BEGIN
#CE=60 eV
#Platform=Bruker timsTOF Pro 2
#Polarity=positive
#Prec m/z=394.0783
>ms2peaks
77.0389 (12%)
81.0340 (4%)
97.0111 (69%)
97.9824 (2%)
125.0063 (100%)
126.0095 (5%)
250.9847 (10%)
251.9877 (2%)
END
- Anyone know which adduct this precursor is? [M+H]+
- Formula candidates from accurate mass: C17H17FN3O3PS (-0.5 ppm), C18H19NO5S2 (+1.4 ppm), C11H14ClF2N9OS (+3.0 ppm), C15H21ClFN3O2S2 (-9.5 ppm), C17H11F4N5S (+9.9 ppm); 179 CHNOPSFCl formulas within 10 ppm
- Which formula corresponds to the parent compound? C18H19NO5S2
- Which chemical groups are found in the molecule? carboxylic acid; amide; sulfone; benzene ring; piperidine; thiophene
- SMILES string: CC1C(C(=O)O)CCCN1C(=O)c1ccc(S(=O)(=O)c2ccccc2)s1
